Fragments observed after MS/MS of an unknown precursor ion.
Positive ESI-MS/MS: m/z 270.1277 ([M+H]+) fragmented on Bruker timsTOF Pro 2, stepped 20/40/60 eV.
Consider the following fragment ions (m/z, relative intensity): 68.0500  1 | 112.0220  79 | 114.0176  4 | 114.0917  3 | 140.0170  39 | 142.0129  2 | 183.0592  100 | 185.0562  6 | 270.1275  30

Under [M+H]+, neutral M equals 270.1277 - 1.0073 = 269.1204 Da.
We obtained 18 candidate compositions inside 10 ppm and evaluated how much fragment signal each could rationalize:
C12H19N3O2S +2.3 ppm, 95%
C11H21ClFNO3 +3.8 ppm, 44%
C10H21FNO4P +4.5 ppm, 44%
C7H20ClN7S +5.5 ppm, 60%
Result: C12H19N3O2S explains the most MS/MS signal at +2.3 ppm, RDBE 5.
Major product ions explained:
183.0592 C8H11N2OS+, loss of morpholine (C4H9NO)
140.0170 C6H6NOS+, loss of C6H14N2O
112.0220 C5H6NS+, loss of C7H14N2O2
Give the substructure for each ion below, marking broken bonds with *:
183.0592 *CCNC(=O)c1cnc(CC)s1
140.0170 *C(=O)c1cnc(CC)s1
112.0220 *c1cnc(CC)s1
Record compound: 2-ethyl-N-[2-(morpholin-4-yl)ethyl]-1,3-thiazole-5-carboxamide [C12H19N3O2S] CCc1ncc(C(=O)NCCN2CCOCC2)s1
